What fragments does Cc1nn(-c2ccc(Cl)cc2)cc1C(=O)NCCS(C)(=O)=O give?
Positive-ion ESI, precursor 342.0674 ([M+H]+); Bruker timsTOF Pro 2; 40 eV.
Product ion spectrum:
Product m/z | Height % | label
78.985 | 12 | CH3O2S+
107.016 | 9 | C3H7O2S+
150.013 | 12 | 
178.006 | 20 | 
191.038 | 4 | C10H8ClN2+
192.045 | 14 | 
193.053 | 26 | C10H10ClN2+
206.060 | 10 | 
219.032 | 100 | C11H8ClN2O+
235.050 | 5 | 
248.059 | 5 | C12H11ClN3O+
262.074 | 6 | C13H13ClN3O+
CCS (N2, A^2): 182.3
